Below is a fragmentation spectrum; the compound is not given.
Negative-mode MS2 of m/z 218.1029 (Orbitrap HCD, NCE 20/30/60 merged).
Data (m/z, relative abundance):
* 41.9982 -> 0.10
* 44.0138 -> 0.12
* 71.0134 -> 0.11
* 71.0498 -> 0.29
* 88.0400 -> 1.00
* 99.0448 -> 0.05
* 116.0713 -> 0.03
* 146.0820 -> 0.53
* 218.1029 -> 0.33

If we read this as [M-H]-, the neutral should be 218.1029 + 1.0073 = 219.1102 Da.
Mass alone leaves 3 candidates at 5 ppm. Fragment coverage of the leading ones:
C9H17NO5 -2.3 ppm, 100%
C5H13F4N5 -2.4 ppm, 0%
C10H18FNOS +3.9 ppm, 23%
C10H18FNOS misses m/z 88.0400; C9H17NO5 gets it as C3H6NO2-.
Formula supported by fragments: C9H17NO5, -2.3 ppm, RDBE 2.
Product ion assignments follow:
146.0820 C6H12NO3-, loss of C3H4O2
116.0713 C5H10NO2-, loss of C4H6O3
99.0448 C5H7O2-, loss of C4H9NO3
88.0400 C3H6NO2-, loss of C6H10O3
71.0498 C4H7O-, loss of C5H9NO4
71.0134 C3H3O2-, loss of C6H13NO3
44.0138 CH2NO-, loss of C8H14O4
41.9982 CNO-, loss of C8H16O4; cyanate
Natural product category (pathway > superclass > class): Amino acids and Peptides; Small peptides
Final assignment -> pantothenic acid, C9H17NO5, CC(C)(CO)C(O)C(=O)NCCC(=O)O
